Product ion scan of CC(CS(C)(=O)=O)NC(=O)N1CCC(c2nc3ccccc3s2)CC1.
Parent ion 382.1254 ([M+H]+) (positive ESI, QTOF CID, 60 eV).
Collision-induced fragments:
{202.069:100 = C12H12NS+, 174.038:64 = C10H8NS+, 187.045:62, 173.030:47, 186.038:47 = C11H8NS+, 200.054:23 = C12H10NS+, 245.075:18 = C13H13N2OS+, 148.022:18 = C8H6NS+, 149.030:14 = C8H7NS+, 162.038:11 = C9H8NS+, 136.023:9 = C7H6NS+, 189.060:7, 154.066:5, 169.089:4, 95.074:4 = C6H9N+, 168.081:4, 109.011:3, 94.066:3 = C6H8N+}
CCS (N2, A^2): 182.9
